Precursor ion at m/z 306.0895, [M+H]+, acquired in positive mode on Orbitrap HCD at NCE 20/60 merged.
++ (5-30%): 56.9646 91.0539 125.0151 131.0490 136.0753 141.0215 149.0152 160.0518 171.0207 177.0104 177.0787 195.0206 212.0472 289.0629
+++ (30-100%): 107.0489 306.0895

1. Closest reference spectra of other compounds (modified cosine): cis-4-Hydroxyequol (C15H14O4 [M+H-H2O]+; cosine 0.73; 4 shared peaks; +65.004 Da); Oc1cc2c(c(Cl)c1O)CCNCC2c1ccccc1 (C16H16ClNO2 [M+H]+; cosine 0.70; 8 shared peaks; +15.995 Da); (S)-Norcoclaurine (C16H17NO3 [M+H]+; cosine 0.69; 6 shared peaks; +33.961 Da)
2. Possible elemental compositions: C16H16ClNO3 (+1.2 ppm), C17H11F4N (-1.8 ppm), C8H20ClN3O5S (+3.3 ppm); 26 CHNOPSFCl formulas within 5 ppm
3. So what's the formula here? C16H16ClNO3
4. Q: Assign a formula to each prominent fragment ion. 289.0629 C16H14ClO3+, 212.0472 C10H11ClNO2+, 195.0206 C10H8ClO2+, 125.0151 C7H6Cl+, 107.0489 C7H7O+
5. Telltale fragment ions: 125.0151 = chlorobenzyl; 107.0489 = hydroxybenzyl; 91.0539 = benzyl/tropylium
6. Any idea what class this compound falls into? Organoheterocyclic compounds > Benzazepines
7. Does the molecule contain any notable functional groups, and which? phenol; secondary amine; benzene ring; aryl chloride
8. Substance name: fenoldopam
9. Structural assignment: Oc1ccc(C2CNCCc3c2cc(O)c(O)c3Cl)cc1
